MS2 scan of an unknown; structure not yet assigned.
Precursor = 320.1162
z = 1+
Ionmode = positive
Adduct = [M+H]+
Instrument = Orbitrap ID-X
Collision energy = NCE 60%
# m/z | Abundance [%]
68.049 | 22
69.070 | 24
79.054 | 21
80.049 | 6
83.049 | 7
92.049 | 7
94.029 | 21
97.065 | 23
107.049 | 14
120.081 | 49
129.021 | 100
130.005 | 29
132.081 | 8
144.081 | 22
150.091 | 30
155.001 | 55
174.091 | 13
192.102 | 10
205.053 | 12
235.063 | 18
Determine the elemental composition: C16H18ClN3O2. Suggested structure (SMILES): O=C(CC1(n2cccc2)CCOCC1)Nc1ccc(Cl)cn1.
